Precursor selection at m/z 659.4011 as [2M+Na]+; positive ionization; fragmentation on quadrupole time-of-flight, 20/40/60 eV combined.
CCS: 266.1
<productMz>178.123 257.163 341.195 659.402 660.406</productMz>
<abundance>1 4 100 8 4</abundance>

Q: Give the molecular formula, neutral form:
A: C17H26N4O2
Q: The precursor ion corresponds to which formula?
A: C34H52N8NaO4+
Q: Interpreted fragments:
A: 341.195 C17H26N4NaO2+, 257.163 C14H22N2NaO+
Q: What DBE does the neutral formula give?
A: 7
Q: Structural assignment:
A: C1C2CC3CC1CN(C(=O)NC(CC)c1noc(C)n1)C(C2)C3
